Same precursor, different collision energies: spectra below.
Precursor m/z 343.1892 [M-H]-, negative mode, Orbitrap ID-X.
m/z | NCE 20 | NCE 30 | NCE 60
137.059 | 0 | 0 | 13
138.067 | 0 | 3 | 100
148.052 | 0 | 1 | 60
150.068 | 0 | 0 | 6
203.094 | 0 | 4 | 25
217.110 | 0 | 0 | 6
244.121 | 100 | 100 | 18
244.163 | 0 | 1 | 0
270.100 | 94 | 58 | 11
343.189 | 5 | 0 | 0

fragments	270.100 C13H12N5O2-, 244.121 C12H14N5O-, 203.094 C10H11N4O-, 148.052 C7H6N3O-
formula	C17H24N6O2
smiles	Cc1nc(-n2nc(C3CC3)cc2NC(=O)NC(C)(C)C)[nH]c(=O)c1C
